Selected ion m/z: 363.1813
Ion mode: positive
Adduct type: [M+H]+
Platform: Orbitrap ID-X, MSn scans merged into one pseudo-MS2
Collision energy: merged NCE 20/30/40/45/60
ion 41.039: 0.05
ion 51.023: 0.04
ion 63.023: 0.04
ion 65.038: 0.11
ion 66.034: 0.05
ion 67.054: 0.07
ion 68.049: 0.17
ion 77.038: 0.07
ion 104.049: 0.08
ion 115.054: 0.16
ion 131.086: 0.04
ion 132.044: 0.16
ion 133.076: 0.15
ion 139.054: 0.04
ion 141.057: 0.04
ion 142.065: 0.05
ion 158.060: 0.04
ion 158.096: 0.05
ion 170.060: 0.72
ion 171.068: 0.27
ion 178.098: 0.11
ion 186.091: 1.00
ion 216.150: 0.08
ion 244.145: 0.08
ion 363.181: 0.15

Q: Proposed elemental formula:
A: C21H22N4O2
Q: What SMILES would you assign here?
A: Cc1cc(C(=O)N2CCCC(c3nc4ccccc4o3)C2)nc(C2CC2)n1
